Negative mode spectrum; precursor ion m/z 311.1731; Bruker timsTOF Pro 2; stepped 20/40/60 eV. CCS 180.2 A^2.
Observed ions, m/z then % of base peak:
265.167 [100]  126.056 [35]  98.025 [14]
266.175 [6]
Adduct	[M+HCOO]-
Formula	C13H22N4O2
Neutral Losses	CH2O2 (formic acid from the adduct) to 265.167
Smiles	CC(C)c1nn(C)cc1NC(=O)NC1(CO)CCC1
